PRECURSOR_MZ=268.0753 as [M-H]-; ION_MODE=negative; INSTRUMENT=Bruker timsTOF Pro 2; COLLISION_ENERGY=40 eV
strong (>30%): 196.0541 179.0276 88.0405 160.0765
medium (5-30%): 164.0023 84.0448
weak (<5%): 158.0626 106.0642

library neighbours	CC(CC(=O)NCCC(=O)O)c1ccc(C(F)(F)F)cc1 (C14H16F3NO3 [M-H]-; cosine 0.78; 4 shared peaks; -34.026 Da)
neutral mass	269.0819
candidate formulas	C9H17F2N3S2 (-2.3 ppm), C13H16ClNO3 (+2.6 ppm), C12H16NO4P (+3.3 ppm), C7H17ClN5O2P (+6.5 ppm), C11H13ClFN5 (-6.6 ppm); 26 CHNOPSFCl formulas within 10 ppm
formula	C13H16ClNO3
smiles	CC(Cc1cccc(Cl)c1)C(=O)NCCC(=O)O
